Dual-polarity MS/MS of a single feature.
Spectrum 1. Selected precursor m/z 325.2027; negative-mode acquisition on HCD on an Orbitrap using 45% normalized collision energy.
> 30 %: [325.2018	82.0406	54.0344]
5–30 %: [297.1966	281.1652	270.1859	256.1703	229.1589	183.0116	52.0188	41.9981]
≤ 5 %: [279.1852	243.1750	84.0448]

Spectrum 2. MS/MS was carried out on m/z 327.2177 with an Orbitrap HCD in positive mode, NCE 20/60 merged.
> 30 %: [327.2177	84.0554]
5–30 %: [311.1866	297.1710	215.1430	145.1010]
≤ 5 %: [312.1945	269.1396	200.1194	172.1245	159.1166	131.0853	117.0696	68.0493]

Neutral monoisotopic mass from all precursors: 326.2100 from 325.2027 as [M-H]-, 326.2104 from 327.2177 as [M+H]+.
From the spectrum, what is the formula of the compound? C19H26N4O. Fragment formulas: from the [M+H]+ precursor, 311.1866 C18H23N4O+; 297.1710 C17H21N4O+; 215.1430 C15H19O+; 145.1010 C11H13+; 84.0554 C3H6N3+. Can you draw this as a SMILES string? Cn1nncc1CNC(=O)c1ccc2c(c1)C(C)(C)CCC2(C)C.
